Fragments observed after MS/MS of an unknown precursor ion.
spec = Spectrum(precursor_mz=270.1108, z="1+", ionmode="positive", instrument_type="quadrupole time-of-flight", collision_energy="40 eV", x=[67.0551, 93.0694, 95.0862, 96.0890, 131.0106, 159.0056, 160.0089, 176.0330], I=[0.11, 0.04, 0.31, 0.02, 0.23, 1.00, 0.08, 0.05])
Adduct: [M+H-H2O]+
Precursor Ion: C14H15F3NO+
Fragments: 176.0330 C7H5F3NO+; 159.0056 C7H2F3O+; 131.0106 C6H2F3+; 95.0862 C7H11+; 93.0694 C7H9+; 67.0551 C5H7+
Formula: C14H16F3NO2
Rdbe: 6
Groups: amide; alcohol; benzene ring; aryl fluoride
Smiles: O=C(NCC(O)C1CCCC1)c1cc(F)c(F)c(F)c1
Name: N-(2-cyclopentyl-2-hydroxyethyl)-3,4,5-trifluorobenzamide
